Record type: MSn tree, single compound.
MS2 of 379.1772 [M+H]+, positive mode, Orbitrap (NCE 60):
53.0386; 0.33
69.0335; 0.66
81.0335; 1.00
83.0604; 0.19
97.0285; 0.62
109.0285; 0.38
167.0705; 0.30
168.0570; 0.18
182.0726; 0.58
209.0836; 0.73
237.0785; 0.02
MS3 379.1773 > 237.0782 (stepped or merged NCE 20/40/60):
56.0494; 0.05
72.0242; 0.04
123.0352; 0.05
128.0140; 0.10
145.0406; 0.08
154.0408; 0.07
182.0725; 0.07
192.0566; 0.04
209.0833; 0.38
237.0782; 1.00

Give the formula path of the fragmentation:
C18H24FN4O4+ -(C8H14O2)-> C10H10FN4O2+
1. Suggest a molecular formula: C18H23FN4O4
2. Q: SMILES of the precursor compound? Cc1nc(N2CCN(C(=O)c3ccc(COC(C)C)o3)CC2)[nH]c(=O)c1F
3. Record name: 5-fluoro-6-methyl-2-(4-{5-[(propan-2-yloxy)methyl]furan-2-carbonyl}piperazin-1-yl)-3,4-dihydropyrimidin-4-one
